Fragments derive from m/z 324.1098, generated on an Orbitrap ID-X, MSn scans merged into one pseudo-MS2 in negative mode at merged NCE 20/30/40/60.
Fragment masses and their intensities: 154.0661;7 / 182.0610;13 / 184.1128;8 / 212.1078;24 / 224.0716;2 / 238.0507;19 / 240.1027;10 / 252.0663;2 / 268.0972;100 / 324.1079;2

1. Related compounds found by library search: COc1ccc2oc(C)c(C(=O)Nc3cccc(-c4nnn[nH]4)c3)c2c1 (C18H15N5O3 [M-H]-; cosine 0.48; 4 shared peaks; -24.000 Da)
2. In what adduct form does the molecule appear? [M-H]-
3. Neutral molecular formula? C16H15N5O3
4. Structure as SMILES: CC1n2c(=O)c(C(=O)c3nn[nH]n3)c(O)c3cccc(c32)C1(C)C
